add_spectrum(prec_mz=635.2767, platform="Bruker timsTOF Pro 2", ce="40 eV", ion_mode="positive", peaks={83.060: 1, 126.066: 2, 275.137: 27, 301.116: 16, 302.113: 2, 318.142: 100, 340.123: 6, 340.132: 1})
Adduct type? [2M+H]+. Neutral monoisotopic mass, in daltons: 317.1351. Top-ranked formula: C14H18F3N3O2. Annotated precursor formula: C28H37F6N6O4+. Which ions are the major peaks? 318.142 C14H19F3N3O2+, 301.116 C14H16F3N2O2+, 275.137 C13H18F3N2O+. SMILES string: NC(=O)c1cc(NC(=O)CC2CCC(C(F)(F)F)CC2)c[nH]1.
